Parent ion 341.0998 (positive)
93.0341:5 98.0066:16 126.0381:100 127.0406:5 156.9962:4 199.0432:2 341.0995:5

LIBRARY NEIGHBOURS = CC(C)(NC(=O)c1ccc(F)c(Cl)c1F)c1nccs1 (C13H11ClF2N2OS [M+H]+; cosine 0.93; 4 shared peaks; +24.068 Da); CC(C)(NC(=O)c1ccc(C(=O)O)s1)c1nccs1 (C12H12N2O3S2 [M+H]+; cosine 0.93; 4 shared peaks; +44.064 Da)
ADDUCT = [M+H]+
CANDIDATE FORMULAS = C13H20ClF2N2O2P (+1.8 ppm), C15H20N2O3S2 (+2.9 ppm), C13H17N4O5P (-3.3 ppm), C7H16F4N6O3S (-4.6 ppm); 93 CHNOPSFCl formulas within 10 ppm
FORMULA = C15H20N2O3S2
SMILES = CCC(NS(=O)(=O)c1ccc(OC(C)C)cc1)c1nccs1
NAME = 4-(propan-2-yloxy)-N-[1-(1,3-thiazol-2-yl)propyl]benzene-1-sulfonamide
INSTRUMENT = Bruker timsTOF Pro 2
COLLISION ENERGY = stepped 20/40/60 eV
CCS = 181.0
